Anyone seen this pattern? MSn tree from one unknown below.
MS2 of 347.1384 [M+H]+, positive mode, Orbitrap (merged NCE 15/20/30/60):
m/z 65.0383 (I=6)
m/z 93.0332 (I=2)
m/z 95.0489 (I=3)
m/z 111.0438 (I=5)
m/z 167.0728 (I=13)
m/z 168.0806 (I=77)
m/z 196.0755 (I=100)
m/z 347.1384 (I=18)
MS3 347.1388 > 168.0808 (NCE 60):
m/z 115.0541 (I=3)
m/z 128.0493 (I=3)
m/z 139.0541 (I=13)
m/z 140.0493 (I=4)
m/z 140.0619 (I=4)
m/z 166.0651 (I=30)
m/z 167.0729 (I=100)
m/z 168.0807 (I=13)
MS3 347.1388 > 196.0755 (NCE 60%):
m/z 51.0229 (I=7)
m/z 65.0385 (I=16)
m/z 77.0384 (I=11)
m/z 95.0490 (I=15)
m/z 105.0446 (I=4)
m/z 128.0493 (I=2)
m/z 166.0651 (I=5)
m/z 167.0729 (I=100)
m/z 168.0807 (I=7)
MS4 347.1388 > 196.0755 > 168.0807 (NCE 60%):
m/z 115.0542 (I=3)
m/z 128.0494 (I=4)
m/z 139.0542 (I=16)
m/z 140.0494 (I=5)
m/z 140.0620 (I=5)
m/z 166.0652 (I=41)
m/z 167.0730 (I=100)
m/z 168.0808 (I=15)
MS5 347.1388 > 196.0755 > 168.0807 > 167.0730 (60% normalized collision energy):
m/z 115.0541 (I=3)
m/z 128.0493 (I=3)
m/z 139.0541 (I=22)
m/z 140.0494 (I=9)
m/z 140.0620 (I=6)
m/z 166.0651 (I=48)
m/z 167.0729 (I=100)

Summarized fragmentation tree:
C21H19N2O3+ -(C9H9NO3)-> C12H10N+
C21H19N2O3+ -(C8H9NO2)-> C13H10NO+ -(CO)-> C12H10N+ -(H)-> C12H9N+
- Which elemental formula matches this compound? C21H18N2O3
- Molecular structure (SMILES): CC(=O)Nc1cccc(OC(=O)N(c2ccccc2)c2ccccc2)c1
